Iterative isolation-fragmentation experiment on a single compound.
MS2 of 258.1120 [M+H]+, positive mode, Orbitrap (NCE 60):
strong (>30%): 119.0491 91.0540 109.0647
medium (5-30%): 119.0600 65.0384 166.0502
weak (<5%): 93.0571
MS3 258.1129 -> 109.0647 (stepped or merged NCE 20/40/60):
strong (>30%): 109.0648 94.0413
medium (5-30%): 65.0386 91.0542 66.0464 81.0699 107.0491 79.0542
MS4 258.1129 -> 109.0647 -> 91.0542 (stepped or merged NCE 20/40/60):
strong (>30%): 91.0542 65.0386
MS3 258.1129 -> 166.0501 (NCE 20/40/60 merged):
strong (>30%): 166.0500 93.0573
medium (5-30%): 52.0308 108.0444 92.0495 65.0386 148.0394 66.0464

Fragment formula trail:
C15H16NO3+ -(C7H8)-> C8H8NO3+
Q: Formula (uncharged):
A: C15H15NO3
Q: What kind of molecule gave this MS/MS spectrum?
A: Organic oxygen compounds > Organooxygen compounds > Carbonyl compounds
Q: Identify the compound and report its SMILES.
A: c1cc(C(=O)c2ccc(C)cc2)n(C)c1CC(=O)O
Q: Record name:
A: tolmetin
